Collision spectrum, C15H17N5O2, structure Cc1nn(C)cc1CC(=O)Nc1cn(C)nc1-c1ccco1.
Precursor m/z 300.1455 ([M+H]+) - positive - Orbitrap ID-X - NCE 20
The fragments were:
strong (>30%): 109.0758 [C6H9N2+] 164.0817 [C8H10N3O+] 300.1452 [C15H18N5O2+]
medium (5-30%): 137.0708 [C7H9N2O+]
weak (<5%): 136.0868 [C7H10N3+]
